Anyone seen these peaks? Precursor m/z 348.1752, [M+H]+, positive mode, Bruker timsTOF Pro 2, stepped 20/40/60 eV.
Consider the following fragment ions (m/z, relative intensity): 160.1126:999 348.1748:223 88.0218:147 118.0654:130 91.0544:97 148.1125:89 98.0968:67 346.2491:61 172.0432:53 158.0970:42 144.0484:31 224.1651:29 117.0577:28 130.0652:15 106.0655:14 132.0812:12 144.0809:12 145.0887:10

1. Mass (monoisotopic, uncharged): 347.1667
2. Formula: C18H25N3O2S
3. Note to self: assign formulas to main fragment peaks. 172.0432 C7H10NO2S+; 160.1126 C11H14N+; 158.0970 C11H12N+; 148.1125 C10H14N+; 118.0654 C8H8N+; 98.0968 C6H12N+; 91.0544 C7H7+; 88.0218 C3H6NS+
4. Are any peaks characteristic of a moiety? 91.0544 = benzyl/tropylium
5. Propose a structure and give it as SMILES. S1CC(C(=O)NCc2ccccc2N2CCCC2)N(C(=O)CC)C1
